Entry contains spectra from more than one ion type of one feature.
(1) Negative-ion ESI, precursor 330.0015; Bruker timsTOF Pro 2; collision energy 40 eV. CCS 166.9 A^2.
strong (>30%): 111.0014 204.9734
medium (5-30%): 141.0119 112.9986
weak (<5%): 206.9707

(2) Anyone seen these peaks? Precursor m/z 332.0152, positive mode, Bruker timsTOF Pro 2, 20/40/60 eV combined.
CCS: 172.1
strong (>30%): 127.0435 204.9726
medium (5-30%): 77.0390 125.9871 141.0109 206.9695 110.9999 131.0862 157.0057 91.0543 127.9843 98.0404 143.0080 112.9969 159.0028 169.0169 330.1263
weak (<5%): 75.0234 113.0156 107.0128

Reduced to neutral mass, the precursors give 331.0088 from 330.0015 as [M-H]-, 331.0079 from 332.0152 as [M+H]+.
FORMULA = C13H11ClFNO4S
FRAGMENTS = from the [M+H]+ precursor, 204.9726 C7H6ClO3S+; 110.9999 C6H4Cl+; 98.0404 C5H5FN+; 91.0543 C7H7+; 77.0390 C6H5+
SMILES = COc1ccc(S(=O)(=O)Nc2c(O)cccc2F)cc1Cl
NAME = 3-chloro-N-(2-fluoro-6-hydroxyphenyl)-4-methoxybenzene-1-sulfonamide
